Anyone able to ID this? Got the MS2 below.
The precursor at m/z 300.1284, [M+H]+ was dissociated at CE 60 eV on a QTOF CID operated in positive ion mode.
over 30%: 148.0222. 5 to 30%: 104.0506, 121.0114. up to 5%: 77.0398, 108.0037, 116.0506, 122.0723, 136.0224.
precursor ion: C15H18N5S+
formula: C15H17N5S
smiles: CN(Cc1nc2ccccc2s1)Cc1nnc2n1CCC2
